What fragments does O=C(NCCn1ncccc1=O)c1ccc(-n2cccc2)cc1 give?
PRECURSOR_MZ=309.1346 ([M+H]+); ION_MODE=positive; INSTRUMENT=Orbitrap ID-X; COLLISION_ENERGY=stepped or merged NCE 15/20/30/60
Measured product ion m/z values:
| m/z | rel. int. |
|---|---|
| 115.0540 | 26 |
| 123.0552 | 5 |
| 142.0650 | 56 |
| 160.0756 | 3 |
| 170.0600 | 100 |
| 213.1024 | 17 |
| 309.1346 | 21 |
